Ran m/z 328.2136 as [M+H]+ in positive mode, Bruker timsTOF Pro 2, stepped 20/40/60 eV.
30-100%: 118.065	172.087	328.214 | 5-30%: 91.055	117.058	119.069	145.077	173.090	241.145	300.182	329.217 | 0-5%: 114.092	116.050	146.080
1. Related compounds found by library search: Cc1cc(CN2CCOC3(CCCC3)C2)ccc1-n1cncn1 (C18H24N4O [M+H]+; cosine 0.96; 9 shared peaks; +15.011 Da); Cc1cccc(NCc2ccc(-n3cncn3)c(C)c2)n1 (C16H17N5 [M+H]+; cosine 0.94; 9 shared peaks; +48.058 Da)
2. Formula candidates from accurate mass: C18H25N5O (+1.3 ppm), C10H29N7O3S (+3.3 ppm), C17H29NO5 (+5.3 ppm), C11H30N5O4P (+8.5 ppm), C15H29N5OS (-9.0 ppm); 18 CHNOPSFCl formulas within 10 ppm
3. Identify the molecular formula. C18H25N5O
4. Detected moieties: tertiary amine; benzene ring; morpholine; pyrrolidine
5. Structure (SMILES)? Cc1cc(CN2CCC(N3CCOCC3)C2)ccc1-n1cncn1
